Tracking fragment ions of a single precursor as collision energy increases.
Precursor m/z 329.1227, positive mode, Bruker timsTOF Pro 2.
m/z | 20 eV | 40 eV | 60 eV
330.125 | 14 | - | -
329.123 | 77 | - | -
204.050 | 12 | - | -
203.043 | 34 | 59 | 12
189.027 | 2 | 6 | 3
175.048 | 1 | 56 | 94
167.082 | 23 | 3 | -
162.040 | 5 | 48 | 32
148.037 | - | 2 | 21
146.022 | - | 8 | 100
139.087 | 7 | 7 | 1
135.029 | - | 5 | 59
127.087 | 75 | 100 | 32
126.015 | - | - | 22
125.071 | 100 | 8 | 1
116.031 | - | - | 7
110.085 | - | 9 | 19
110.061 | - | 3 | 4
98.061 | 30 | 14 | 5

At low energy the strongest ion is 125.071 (C6H9N2O+), but at high energy 146.022 (C6H3F3N+) outgrows it.
1. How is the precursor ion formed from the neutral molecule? [M+H]+
2. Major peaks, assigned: 203.043 C8H6F3N2O+, 175.048 C7H6F3N2+, 167.082 C8H11N2O2+, 162.040 C6H5F3N2+, 148.037 C6H5F3N+, 146.022 C6H3F3N+, 127.087 C6H11N2O+, 126.015 C6H2F2N+
3. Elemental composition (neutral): C14H15F3N4O2
4. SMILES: Cc1nn(C)c(C)c1OCC(=O)Nc1cc(C(F)(F)F)ccn1
5. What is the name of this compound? N-[4-(trifluoromethyl)pyridin-2-yl]-2-[(1,3,5-trimethyl-1H-pyrazol-4-yl)oxy]acetamide
